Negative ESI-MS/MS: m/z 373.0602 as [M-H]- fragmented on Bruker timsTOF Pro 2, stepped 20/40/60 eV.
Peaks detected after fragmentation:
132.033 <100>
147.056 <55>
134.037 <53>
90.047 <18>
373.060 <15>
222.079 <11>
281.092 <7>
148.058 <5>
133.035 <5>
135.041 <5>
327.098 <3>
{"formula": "C16H14N4O5S", "smiles": "O=S(=O)(Cc1cccc(C(=O)O)c1)c1nnnn1-c1ccc(OC)cc1"}
